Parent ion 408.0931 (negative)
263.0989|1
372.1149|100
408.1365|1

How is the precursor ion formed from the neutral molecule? [M+Cl]-
If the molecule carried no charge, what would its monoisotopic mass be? 373.1238
Formula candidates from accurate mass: C19H17F2N3O3 (-0.3 ppm), C17H19F4N3S (+0.3 ppm), C16H21ClF5NO (+1.4 ppm), C23H20NO2P (+1.4 ppm); 53 CHNOPSFCl formulas within 5 ppm
Determine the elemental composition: C19H17F2N3O3
Label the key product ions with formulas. 372.1149 C19H16F2N3O3-
Count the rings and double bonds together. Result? 12
Putative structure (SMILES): C#CCNC(=O)C(=O)c1c(C)c(C(=O)Nc2ccc(F)c(F)c2)n(C)c1C
Title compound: GLP-26
Which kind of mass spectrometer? Orbitrap ID-X
Collision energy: 20% (normalized)
